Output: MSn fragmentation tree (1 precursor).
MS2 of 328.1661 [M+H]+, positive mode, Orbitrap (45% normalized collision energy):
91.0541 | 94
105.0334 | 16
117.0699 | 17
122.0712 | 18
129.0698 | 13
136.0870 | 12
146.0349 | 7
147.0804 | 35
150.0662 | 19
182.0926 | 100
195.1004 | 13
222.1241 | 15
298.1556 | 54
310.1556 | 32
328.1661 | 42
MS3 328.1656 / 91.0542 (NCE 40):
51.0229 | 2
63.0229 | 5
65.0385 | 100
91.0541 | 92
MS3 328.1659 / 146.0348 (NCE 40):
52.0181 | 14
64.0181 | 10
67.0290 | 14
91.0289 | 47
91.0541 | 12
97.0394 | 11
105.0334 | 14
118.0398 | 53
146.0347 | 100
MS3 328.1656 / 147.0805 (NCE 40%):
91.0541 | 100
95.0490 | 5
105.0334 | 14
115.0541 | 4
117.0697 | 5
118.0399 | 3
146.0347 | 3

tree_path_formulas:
C18H22N3O3+, minus C11H15N3O3 gives C7H7+
C18H22N3O3+, minus C11H18O2 gives C7H4N3O+
C18H22N3O3+, minus C8H11N3O2 gives C10H11O+
{"formula": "C18H21N3O3", "smiles": "COC(=O)C1CCc2nnc(C3OCCC3c3ccccc3)n2C1"}
